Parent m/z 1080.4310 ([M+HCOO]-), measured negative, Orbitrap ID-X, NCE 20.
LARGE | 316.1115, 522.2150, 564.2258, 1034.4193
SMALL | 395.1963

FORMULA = C55H66ClN7O9S
RDBE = 26
NAME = MZP-54
SMILES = CC(=O)N1c2ccc(-c3ccc(C(=O)NCCOCCOCCOCC(=O)NC(C(=O)N4CC(O)CC4C(=O)NCc4ccc(-c5scnc5C)cc4)C(C)(C)C)cc3)cc2C(Nc2ccc(Cl)cc2)CC1C
